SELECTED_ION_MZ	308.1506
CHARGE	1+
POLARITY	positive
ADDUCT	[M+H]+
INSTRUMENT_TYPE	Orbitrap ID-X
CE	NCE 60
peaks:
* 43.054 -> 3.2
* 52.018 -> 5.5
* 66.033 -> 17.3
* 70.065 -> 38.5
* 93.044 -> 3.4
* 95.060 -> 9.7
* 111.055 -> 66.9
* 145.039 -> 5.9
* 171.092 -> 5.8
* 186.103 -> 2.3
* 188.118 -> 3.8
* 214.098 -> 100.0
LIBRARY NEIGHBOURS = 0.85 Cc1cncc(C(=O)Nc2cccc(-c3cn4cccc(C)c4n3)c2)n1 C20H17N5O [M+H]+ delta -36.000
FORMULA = C17H17N5O
FRAGMENTS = 214.098 C12H12N3O+, 188.118 C11H14N3+, 171.092 C11H11N2+, 95.060 C5H7N2+, 93.044 C5H5N2+, 66.033 C4H4N+
SMILES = Cc1cnc(C(=O)Nc2cccc(-c3nc(C)c(C)[nH]3)c2)cn1
